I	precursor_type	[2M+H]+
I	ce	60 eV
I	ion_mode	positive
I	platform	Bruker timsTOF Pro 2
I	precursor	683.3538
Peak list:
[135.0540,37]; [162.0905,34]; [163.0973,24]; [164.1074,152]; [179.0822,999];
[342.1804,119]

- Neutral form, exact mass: 341.1739
- Deduce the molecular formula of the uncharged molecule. C19H23N3O3
- Main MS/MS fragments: 342.1804 C19H24N3O3+; 179.0822 C9H11N2O2+; 164.1074 C10H14NO+
- What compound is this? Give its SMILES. COc1ccc2c(c1)CCCN2C(=O)c1n[nH]c2c1CC(C)OC2C
